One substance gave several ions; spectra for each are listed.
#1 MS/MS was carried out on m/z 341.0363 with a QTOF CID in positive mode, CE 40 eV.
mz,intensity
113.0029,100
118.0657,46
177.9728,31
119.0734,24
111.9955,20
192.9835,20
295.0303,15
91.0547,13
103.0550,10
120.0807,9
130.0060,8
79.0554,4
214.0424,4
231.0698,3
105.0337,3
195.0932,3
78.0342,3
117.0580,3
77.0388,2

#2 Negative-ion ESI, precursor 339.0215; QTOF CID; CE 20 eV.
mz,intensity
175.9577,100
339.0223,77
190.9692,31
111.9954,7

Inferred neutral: 340.0290 from 341.0363 as [M+H]+, 340.0288 from 339.0215 as [M-H]-
1. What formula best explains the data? C14H13ClN2O4S
2. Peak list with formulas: from the [M+H]+ precursor, 192.9835 C5H6ClN2O2S+, 177.9728 C5H5ClNO2S+, 119.0734 C8H9N+, 118.0657 C8H8N+, 111.9955 C5H3ClN+
3. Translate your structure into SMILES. O=C(O)C(Cc1ccccc1)NS(=O)(=O)c1cncc(Cl)c1
